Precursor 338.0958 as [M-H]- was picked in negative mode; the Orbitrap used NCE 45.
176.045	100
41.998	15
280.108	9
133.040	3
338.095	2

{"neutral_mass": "339.1041", "formula": "C18H17N3O2S", "precursor_ion": "C18H16N3O2S-", "groups": "amide; benzene ring; pyridine; thiazole", "smiles": "Cc1ccc(-c2nc(NC(=O)c3ccc(=O)n(C)c3)sc2C)cc1"}
